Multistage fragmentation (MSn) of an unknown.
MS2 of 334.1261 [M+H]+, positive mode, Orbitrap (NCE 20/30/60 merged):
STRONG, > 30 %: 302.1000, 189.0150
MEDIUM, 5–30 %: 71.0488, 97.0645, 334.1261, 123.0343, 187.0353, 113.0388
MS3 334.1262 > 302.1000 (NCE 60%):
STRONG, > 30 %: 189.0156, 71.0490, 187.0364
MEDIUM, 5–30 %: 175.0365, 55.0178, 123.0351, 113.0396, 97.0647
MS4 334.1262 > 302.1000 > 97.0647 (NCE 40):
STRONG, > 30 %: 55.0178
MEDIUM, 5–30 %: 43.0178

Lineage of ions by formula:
C15H19F3NO4+ -(CH4O)-> C14H15F3NO3+ -(C8H6F3NO2)-> C6H9O+
Q: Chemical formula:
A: C15H18F3NO4
Q: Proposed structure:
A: COCC(NC(=O)c1ccc(OC(F)(F)F)cc1)C1CCCO1
